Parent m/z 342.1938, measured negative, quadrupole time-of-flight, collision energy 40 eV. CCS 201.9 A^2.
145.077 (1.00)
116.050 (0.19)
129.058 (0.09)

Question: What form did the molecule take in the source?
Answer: [M-H]-
Question: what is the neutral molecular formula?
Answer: C18H25N5O2
Question: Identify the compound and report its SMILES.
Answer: CNC(=O)CN1CCC(NC(=O)NCc2cc3ccccc3[nH]2)CC1
